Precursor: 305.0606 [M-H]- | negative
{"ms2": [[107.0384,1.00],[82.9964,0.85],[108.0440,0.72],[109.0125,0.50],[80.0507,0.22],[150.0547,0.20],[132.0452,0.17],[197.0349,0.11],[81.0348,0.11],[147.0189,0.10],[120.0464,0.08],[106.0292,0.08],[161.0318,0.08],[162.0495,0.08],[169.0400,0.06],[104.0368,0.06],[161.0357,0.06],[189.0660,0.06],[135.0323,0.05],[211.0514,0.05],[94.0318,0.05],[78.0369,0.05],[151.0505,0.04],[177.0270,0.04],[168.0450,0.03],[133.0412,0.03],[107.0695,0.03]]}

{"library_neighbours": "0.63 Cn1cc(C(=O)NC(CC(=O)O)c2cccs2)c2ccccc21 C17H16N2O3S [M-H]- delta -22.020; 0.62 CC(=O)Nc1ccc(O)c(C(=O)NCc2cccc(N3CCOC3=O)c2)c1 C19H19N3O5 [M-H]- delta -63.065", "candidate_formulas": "C14H14N2O4S (+1.5 ppm), C6H14Cl2F2N8 (-2.5 ppm), C9H12ClF5N4 (+2.7 ppm), C15H7FN6O (+4.4 ppm), C10H20ClFO5S (-8.2 ppm); 71 CHNOPSFCl formulas within 10 ppm", "formula": "C14H14N2O4S", "precursor_ion": "C14H13N2O4S-", "fragments": "150.0547 C8H8NO2-; 120.0464 C7H6NO-; 109.0125 C6H5S-; 108.0440 C6H6NO-; 107.0384 C6H5NO-; 106.0292 C6H4NO-; 82.9964 C4H3S-; 80.0507 C5H6N-", "smiles": "c1ccc(C(CC(=O)O)NC(=O)c2ccc(=O)n(C)c2)s1", "instrument": "Bruker timsTOF Pro 2", "collision_energy": "60 eV", "ccs": "173.2"}
